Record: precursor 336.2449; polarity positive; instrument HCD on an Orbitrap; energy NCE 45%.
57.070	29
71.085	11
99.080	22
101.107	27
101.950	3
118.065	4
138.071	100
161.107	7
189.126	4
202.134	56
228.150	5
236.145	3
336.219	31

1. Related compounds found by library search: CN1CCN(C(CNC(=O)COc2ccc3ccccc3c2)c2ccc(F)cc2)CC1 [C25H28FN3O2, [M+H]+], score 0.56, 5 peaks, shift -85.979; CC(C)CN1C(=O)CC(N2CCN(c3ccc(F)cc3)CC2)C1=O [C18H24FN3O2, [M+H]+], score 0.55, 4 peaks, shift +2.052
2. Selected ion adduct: [M+H]+
3. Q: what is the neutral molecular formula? C19H30FN3O
4. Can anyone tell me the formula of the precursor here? C19H31FN3O+
5. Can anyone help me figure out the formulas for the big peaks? 228.150 C14H18N3+; 202.134 C12H16N3+; 161.107 C10H13N2+; 138.071 C8H9FN+; 101.107 C5H13N2+; 99.080 C6H11O+; 71.085 C5H11+; 57.070 C4H9+
